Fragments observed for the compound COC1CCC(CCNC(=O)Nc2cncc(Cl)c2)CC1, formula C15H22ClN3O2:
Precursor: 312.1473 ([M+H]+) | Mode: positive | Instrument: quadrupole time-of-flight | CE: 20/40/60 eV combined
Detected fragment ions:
tall (over 30%): 280.122 [C14H19ClN3O+]	155.001 [C6H4ClN2O+]	129.022 [C5H6ClN2+]
medium (5 to 30%): 312.148 [C15H23ClN3O2+]	184.028 [C7H7ClN3O+]	172.028 [C6H7ClN3O+]	119.024 [C6H3N2O+]	109.102 [C8H13+]	93.045 [C5H5N2+]
short (up to 5%): 126.128 [C8H16N+]
CCS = 187.4
